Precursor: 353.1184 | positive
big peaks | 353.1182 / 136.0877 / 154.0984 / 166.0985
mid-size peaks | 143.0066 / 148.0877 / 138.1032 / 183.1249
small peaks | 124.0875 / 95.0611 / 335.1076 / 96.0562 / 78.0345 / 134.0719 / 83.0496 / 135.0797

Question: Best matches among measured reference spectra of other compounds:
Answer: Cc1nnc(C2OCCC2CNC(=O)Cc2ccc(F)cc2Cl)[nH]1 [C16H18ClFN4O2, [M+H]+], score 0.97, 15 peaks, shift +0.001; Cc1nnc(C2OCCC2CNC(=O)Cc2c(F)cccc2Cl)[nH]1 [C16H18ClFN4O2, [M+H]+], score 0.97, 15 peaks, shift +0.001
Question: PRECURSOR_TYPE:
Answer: [M+H]+
Question: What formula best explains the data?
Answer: C16H18ClFN4O2
Question: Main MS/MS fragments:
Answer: 335.1076 C16H17ClFN4O+; 143.0066 C7H5ClF+; 124.0875 C6H10N3+
Question: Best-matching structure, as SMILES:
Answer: Cc1nnc(C2OCCC2CNC(=O)Cc2cccc(Cl)c2F)[nH]1
Question: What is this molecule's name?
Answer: 2-(3-chloro-2-fluorophenyl)-N-{[(2S,3S)-2-(5-methyl-4H-1,2,4-triazol-3-yl)oxolan-3-yl]methyl}acetamide
Question: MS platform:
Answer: Bruker timsTOF Pro 2
Question: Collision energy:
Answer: 20/40/60 eV combined
Question: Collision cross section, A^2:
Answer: 176.9
